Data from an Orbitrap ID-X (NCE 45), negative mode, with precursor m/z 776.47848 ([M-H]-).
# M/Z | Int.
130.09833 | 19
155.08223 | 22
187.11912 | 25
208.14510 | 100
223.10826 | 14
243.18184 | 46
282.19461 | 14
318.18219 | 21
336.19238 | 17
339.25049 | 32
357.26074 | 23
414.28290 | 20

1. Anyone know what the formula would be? C36H63N11O8
2. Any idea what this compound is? 2-furoyl-LIGRLO-amide
3. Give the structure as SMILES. CCC(C)C(NC(=O)C(CC(C)C)NC(=O)c1ccco1)C(=O)NCC(=O)NC(CCCN=C(N)N)C(=O)NC(CC(C)C)C(=O)NC(CCCN)C(N)=O
